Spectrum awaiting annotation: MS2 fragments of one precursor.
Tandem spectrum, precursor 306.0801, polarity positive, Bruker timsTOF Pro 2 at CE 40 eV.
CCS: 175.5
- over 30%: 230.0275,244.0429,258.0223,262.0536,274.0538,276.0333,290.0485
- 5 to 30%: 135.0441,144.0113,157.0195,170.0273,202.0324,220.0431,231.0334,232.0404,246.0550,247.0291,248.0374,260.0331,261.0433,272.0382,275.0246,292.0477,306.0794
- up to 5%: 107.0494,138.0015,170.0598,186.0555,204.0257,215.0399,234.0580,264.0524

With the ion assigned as [M+H]+, the free molecule has mass 306.0801 - 1.0073 = 305.0728.
Filtering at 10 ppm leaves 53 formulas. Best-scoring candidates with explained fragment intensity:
C14H13FN3O2P -0.4 ppm, 76%
C7H17ClFN5O3S +1.2 ppm, 75%
C15H15NO4S +2.1 ppm, 81%
Most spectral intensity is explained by C15H15NO4S; it sits at +2.1 ppm with RDBE 9.
Here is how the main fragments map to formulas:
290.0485 C14H12NO4S+, loss of CH4
274.0538 C14H12NO3S+, loss of methanol (CH4O)
262.0536 C13H12NO3S+, loss of C2H4O
258.0223 C13H8NO3S+, loss of C2H8O
230.0275 C12H8NO2S+, loss of C3H8O2
Output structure COC(=O)c1cnc(C=Cc2ccc(OC)c(OC)c2)s1, formula C15H15NO4S.
